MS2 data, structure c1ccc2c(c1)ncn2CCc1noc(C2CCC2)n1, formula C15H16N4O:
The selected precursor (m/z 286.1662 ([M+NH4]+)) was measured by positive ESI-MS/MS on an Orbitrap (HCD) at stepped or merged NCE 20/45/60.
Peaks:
44.0494 = 9
98.0961 = 21
108.0443 = 6
135.0551 = 14
144.0555 = 18
162.0661 = 19
172.0505 = 71
286.1663 = 100
